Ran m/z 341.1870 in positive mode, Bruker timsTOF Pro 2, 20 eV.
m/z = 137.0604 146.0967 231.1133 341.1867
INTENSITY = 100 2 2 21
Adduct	[M+H]+
Formula	C20H24N2O3
Fragments	137.0604 C8H9O2+
Rdbe	10
Groups	amide, lactam, benzene ring, furan
Smiles	CC(C)c1occc1C(=O)N(C)C1CCCN(c2ccccc2)C1=O
Name	N-methyl-N-(2-oxo-1-phenylpiperidin-3-yl)-2-(propan-2-yl)furan-3-carboxamide
